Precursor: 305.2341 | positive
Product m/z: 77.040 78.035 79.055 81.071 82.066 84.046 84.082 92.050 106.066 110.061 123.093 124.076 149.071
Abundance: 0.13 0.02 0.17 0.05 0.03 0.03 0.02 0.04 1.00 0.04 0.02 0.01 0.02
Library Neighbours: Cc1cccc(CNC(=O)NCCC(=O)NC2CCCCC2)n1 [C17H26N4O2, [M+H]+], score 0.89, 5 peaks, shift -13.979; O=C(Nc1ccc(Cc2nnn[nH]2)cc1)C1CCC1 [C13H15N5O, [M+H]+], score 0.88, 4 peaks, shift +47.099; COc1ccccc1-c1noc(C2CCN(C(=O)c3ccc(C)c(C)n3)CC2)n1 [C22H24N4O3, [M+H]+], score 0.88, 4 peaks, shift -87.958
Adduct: [M+H]+
Candidate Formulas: C17H28N4O (+1.7 ppm), C14H29FN4O2 (-2.1 ppm), C16H33ClN2O (-4.3 ppm); 8 CHNOPSFCl formulas within 10 ppm
Formula: C17H28N4O
Fragments: 110.061 C6H8NO+, 106.066 C7H8N+, 92.050 C6H6N+, 82.066 C5H8N+, 81.071 C6H9+, 79.055 C6H7+, 77.040 C6H5+
Name: 3-[(3-methylpyridin-2-yl)methyl]-1-(2,2,6,6-tetramethylpiperidin-4-yl)urea
Smiles: Cc1cccnc1CNC(=O)NC1CC(C)(C)NC(C)(C)C1
Instrument: Bruker timsTOF Pro 2
Collision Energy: 60 eV
Ccs: 176.4
